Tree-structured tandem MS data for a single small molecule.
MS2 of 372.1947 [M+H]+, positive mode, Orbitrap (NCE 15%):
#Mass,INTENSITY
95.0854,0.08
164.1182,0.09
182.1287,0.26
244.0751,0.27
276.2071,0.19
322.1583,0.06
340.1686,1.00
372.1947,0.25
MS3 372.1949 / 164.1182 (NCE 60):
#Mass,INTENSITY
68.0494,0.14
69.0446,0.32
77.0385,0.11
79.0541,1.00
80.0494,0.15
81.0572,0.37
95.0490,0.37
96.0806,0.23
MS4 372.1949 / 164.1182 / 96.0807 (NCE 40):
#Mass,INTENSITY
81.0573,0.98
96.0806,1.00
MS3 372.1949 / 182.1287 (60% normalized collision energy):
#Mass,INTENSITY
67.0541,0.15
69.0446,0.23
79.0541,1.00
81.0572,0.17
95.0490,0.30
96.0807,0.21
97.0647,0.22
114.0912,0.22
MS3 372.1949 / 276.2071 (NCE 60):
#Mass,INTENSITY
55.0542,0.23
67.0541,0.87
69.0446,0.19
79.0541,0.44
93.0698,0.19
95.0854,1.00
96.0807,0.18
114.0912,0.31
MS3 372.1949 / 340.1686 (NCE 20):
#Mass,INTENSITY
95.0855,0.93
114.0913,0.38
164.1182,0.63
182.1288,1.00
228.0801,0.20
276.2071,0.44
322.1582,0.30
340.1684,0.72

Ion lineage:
C17H30N3O4S+, minus C8H16O4S gives C9H14N3+, minus C3H4N2 gives C6H10N+
C17H30N3O4S+, minus C8H14O3S gives C9H16N3O+
C17H30N3O4S+, minus CH4O gives C16H26N3O3S+
Anyone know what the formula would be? C17H29N3O4S. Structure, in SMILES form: COC1(CS(=O)(=O)NC2CC(Cn3cccn3)CC2O)CCCCC1. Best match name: rac-N-[(1R,2R)-2-hydroxy-4-[(1H-pyrazol-1-yl)methyl]cyclopentyl]-1-(1-methoxycyclohexyl)methanesulfonamide.
